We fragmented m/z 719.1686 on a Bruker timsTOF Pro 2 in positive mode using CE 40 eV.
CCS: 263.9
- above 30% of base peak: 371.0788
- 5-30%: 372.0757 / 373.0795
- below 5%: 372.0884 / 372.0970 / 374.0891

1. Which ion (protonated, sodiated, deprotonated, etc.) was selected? [2M+Na]+
2. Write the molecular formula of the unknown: C15H16N4O4S
3. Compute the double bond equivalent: 10
